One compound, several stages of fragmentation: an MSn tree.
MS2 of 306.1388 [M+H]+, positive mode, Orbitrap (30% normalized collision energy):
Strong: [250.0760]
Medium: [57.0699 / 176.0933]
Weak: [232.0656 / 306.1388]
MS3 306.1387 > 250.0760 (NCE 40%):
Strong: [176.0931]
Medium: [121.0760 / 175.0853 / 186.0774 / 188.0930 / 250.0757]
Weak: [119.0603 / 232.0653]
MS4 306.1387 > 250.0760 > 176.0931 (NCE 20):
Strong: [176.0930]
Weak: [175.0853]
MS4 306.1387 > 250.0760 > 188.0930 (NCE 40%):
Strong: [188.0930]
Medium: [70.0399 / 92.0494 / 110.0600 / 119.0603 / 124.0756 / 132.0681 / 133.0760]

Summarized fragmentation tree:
C14H20N5OS+ -(C4H8)-> C10H12N5OS+ -(C2H2OS)-> C8H10N5+
C14H20N5OS+ -(C4H8)-> C10H12N5OS+ -(CH2OS)-> C9H10N5+
{"formula": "C14H19N5OS", "smiles": "Cc1cccc(-c2nc(NC(=O)CSC(C)(C)C)n[nH]2)n1"}
